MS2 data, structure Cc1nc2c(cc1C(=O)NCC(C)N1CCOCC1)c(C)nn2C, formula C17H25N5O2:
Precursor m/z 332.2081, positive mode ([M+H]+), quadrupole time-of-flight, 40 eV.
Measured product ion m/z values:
>30%: m/z 188.083
5-30%: m/z 160.088 / 245.141
Collision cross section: 183.7
